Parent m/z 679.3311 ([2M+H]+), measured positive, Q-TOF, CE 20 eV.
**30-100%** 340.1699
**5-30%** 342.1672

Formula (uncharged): C16H25N3O3S.
